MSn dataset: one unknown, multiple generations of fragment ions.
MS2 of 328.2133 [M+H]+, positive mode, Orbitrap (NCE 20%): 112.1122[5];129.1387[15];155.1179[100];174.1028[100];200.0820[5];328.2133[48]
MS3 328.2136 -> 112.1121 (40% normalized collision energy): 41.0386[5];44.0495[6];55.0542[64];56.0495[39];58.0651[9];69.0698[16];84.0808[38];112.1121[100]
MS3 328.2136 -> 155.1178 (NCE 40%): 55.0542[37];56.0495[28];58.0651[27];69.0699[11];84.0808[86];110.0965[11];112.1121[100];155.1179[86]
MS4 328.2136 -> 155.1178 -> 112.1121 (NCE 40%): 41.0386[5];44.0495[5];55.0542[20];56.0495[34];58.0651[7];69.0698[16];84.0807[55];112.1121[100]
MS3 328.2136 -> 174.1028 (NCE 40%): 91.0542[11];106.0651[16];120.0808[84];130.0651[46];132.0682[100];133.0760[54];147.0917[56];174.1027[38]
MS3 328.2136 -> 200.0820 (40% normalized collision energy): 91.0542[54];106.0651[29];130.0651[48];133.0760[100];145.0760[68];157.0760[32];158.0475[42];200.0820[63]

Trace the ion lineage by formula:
C18H26N5O+ -(C11H12N4O)-> C7H14N+
C18H26N5O+ -(C10H11N3)-> C8H15N2O+ -(CHNO)-> C7H14N+
C18H26N5O+ -(C8H14N2O)-> C10H12N3+
C18H26N5O+ -(C7H16N2)-> C11H10N3O+
{"formula": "C18H25N5O", "smiles": "CCN1CCC(NC(=O)Nc2ccnn2-c2ccccc2C)CC1", "name": "1-(1-ethylpiperidin-4-yl)-3-[1-(2-methylphenyl)-1H-pyrazol-5-yl]urea"}
